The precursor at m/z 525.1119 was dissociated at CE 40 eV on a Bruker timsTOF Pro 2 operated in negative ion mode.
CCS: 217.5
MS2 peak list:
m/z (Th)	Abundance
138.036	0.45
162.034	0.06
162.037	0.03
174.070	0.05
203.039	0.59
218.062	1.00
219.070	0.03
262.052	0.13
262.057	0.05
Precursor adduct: [2M-H]-
Neutral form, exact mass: 263.0594
Which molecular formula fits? C13H10FNO4
Annotate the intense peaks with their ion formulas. 262.052 C13H9FNO4-, 218.062 C12H9FNO2-, 138.036 C7H5FNO-
Structure, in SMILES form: O=C(NCc1ccc(C(=O)O)o1)c1ccc(F)cc1
